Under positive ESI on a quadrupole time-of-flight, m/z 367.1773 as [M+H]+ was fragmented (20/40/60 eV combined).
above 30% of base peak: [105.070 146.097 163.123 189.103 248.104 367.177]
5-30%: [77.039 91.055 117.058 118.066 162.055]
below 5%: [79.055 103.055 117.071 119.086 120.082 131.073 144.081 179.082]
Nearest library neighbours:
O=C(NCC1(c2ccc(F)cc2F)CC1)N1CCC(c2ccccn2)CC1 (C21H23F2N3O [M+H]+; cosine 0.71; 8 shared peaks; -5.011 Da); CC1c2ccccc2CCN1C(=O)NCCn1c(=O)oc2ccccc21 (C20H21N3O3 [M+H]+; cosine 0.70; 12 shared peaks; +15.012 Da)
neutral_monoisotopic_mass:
366.1692
Candidate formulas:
C13H28ClN6O2P (+0.1 ppm), C17H23FN4O4 (-0.8 ppm), C20H22N4O3 (+2.3 ppm), C14H23N8O2P (+5.1 ppm); 62 CHNOPSFCl formulas within 10 ppm
Formula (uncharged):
C20H22N4O3
Exercise: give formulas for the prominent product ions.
189.103 C11H13N2O+; 163.123 C10H15N2+; 105.070 C8H9+
Are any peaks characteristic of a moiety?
91.055 = benzyl/tropylium; 77.039 = phenyl
Structure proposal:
O=C(NCCN1Cc2ccccc2C1)NCCn1c(=O)oc2ccccc21
